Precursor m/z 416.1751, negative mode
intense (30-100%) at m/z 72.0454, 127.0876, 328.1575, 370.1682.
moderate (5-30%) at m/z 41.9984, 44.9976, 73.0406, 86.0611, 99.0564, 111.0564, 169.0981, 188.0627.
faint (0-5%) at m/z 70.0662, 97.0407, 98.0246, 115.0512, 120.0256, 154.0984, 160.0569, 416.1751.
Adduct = [M+HCOO]-
Neutral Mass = 371.1758
Formula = C19H22FN5O2
Precursor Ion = C20H23FN5O4-
Groups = amide; benzene ring; piperidine; aryl fluoride
Smiles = CC(=O)NCC(=O)NC1CCN(c2ccc(-c3cccc(F)c3)nn2)CC1
Instrument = Orbitrap ID-X, MSn scans merged into one pseudo-MS2
Collision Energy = merged NCE 15/20/40/60
